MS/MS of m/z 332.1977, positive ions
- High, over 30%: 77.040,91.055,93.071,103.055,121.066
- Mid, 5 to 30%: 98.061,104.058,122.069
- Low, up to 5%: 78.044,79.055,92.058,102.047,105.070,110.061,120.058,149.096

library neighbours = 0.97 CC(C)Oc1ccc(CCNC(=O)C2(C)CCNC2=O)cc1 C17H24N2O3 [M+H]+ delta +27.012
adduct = [M+H]+
neutral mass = 331.1896
formula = C18H25N3O3
fragments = 121.066 C8H9O+; 103.055 C8H7+; 93.071 C7H9+; 91.055 C7H7+; 77.040 C6H5+
groups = urea; benzene ring
smiles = CCOc1cccc(C(C)NC(=O)N(C)Cc2c(C)noc2C)c1
instrument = Bruker timsTOF Pro 2
collision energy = 60 eV
ccs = 180.8
